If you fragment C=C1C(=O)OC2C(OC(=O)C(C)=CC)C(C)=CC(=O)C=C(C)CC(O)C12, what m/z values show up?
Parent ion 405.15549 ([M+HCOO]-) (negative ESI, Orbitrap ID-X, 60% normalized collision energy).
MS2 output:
**>30%** 44.99784 [CHO2-]
**5-30%** 99.04485 [C5H7O2-]
**<5%** 135.08127
